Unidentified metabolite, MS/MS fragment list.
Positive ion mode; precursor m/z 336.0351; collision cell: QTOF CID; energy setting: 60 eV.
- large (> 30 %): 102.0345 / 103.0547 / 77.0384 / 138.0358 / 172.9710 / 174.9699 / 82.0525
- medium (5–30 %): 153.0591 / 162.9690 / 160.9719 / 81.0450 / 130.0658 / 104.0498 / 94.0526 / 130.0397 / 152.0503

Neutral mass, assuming [M+H]+: 336.0351 - 1.0073 = 335.0278 Da.
The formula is C14H14BrN3O2 (+2.6 ppm, RDBE 9).
Annotated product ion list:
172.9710 C5H6BrN2+, loss of C9H9NO2
138.0358 C10H4N+, loss of C4H11BrN2O2
103.0547 C8H7+, loss of C6H8BrN3O2
102.0345 C7H4N+, loss of C7H11BrN2O2
77.0384 C6H5+, loss of C8H10BrN3O2; phenyl
Give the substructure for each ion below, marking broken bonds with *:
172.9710 *Cn1cc(Br)c(C)n1
102.0345 *c1ccc(C#N)cc1
77.0384 *c1ccc(*)cc1
Pretty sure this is 4-[3-(4-bromo-3-methyl-1H-pyrazol-1-yl)-2-hydroxypropoxy]benzonitrile, C14H14BrN3O2, SMILES Cc1nn(CC(O)COc2ccc(C#N)cc2)cc1Br.
